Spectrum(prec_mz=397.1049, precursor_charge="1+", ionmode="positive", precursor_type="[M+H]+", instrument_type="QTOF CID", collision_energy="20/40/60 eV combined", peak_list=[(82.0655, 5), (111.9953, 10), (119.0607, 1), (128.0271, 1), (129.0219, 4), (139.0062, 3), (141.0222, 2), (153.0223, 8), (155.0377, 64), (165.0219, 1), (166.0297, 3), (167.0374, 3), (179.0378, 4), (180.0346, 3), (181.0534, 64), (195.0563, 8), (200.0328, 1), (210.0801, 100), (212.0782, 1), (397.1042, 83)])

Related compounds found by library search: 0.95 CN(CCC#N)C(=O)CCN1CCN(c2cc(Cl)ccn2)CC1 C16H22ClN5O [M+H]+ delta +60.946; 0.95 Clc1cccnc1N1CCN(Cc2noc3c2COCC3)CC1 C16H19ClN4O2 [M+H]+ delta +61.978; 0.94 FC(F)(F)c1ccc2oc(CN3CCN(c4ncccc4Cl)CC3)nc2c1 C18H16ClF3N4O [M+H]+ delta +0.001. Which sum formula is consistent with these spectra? C18H16ClF3N4O. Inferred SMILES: FC(F)(F)c1ccc2oc(CN3CCN(c4ccc(Cl)cn4)CC3)nc2c1.
